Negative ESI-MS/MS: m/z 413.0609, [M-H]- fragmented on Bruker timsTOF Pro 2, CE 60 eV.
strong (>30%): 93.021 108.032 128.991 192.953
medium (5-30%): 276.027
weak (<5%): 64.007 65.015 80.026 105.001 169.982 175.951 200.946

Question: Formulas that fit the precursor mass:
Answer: C15H16ClFN6O3S (+1.1 ppm), C14H18Cl2F2N4O4 (+2.1 ppm), C12H20Cl2F4N4OS (+2.6 ppm), C23H14F4OS (-4.8 ppm), C12H14N8O7S (-5.9 ppm); 285 CHNOPSFCl formulas within 10 ppm
Question: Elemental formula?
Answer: C15H16ClFN6O3S
Question: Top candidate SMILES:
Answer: CC(C)CC(NS(=O)(=O)c1ccc(F)c(Cl)c1)c1nc(-c2nnc[nH]2)no1
Question: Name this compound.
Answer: 3-chloro-4-fluoro-N-{3-methyl-1-[3-(4H-1,2,4-triazol-3-yl)-1,2,4-oxadiazol-5-yl]butyl}benzene-1-sulfonamide
